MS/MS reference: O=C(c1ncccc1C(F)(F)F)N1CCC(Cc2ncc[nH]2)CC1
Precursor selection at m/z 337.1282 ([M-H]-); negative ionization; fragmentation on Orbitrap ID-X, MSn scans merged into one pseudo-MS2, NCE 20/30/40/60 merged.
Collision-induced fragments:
over 30%: [337.1285 [C16H16F3N4O-] 41.9981 [CNO-] 146.0222 [C6H3F3N-] 147.0926 [C9H11N2-]]
5 to 30%: [80.0380 [C4H4N2-] 190.0980 [C10H12N3O-] 126.0155 [C6H2F2N-] 68.9957 [CF3-] 145.0772 [C9H9N2-]]
up to 5%: [67.0296 [C3H3N2-] 106.0092 [C6HFN-] 132.0694 [C8H8N2-]]
